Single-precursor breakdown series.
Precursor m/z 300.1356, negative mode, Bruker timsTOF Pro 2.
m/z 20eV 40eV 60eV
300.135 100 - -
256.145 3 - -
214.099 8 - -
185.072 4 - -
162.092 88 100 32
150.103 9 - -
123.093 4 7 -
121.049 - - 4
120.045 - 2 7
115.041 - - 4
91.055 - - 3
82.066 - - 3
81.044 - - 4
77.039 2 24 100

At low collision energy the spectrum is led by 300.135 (C16H18N3O3-); at high energy, 77.039 (C6H5-) takes over.
Question: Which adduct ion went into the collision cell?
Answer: [M-H]-
Question: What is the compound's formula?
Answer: C16H19N3O3
Question: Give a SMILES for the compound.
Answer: CC(C)N(Cc1cnn(C)c1)C(=O)c1cccc(C(=O)O)c1
